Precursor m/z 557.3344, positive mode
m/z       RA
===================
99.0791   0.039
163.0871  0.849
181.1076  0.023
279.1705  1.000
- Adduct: [2M+H]+
- Candidate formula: C15H22N2O3
- Which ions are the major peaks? 279.1705 C15H23N2O3+, 163.0871 C9H11N2O+, 99.0791 C6H11O+
- Write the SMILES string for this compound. Cc1nc(C(=O)OCC2CCCCO2)c2n1CCCC2
- Instrument: Bruker timsTOF Pro 2
- Which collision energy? 40 eV
- Collision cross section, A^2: 231.4
